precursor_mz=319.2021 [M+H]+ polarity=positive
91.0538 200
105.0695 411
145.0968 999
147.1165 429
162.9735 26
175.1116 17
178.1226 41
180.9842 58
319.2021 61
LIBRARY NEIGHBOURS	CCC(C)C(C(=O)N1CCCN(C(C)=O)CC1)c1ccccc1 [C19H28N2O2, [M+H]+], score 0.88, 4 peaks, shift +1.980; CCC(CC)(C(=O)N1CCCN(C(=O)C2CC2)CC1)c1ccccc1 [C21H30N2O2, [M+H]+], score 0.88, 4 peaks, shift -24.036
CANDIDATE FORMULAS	C18H26N2O3 (+1.5 ppm), C8H24F2N8O3 (+2.8 ppm), C13H27ClN6O (+4.2 ppm); 9 CHNOPSFCl formulas within 5 ppm
FORMULA	C18H26N2O3
FRAGMENTS	178.1226 C11H16NO+; 147.1165 C11H15+; 145.0968 C6H13N2O2+; 105.0695 C8H9+; 91.0538 C7H7+
SMILES	CNC(=O)C1CN(C(=O)C(Cc2ccccc2)C(C)C)CCO1
INSTRUMENT	Orbitrap ID-X
COLLISION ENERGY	20% (normalized)
